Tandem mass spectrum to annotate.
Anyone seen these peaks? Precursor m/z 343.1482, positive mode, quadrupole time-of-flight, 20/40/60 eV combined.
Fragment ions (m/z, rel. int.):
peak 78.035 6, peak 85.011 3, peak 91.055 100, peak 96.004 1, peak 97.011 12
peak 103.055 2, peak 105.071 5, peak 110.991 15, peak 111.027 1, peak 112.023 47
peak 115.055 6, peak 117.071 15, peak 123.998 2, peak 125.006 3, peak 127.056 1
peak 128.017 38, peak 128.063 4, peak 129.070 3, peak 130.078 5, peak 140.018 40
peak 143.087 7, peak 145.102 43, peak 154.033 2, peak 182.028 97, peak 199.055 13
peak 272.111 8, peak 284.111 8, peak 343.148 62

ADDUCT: [M+H]+
FRAGMENTS: 182.028 C8H8NO2S+, 145.102 C11H13+, 140.018 C6H6NOS+, 112.023 C5H6NS+, 91.055 C7H7+
DIAGNOSTIC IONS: 91.055 = benzyl/tropylium
FORMULA: C19H22N2O2S
SMILES: N(Cc1ccc(C(=O)NC(Cc2ccccc2)C2CC2)s1)C(C)=O
